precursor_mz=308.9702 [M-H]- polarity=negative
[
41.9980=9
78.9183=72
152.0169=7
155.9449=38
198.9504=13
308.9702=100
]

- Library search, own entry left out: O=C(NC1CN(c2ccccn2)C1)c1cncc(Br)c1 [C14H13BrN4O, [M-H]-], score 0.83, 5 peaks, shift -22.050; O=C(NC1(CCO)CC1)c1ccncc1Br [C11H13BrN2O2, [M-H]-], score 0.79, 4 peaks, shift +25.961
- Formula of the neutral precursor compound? C12H11BrN2OS
- Top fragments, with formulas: 198.9504 C6H4BrN2O-; 155.9449 C5H3BrN-; 152.0169 C7H6NOS-; 78.9183 Br-; 41.9980 CNO-
- Output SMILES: O=C(NCCc1cccs1)c1cncc(Br)c1
- Which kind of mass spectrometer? Orbitrap ID-X
- Collision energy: NCE 20
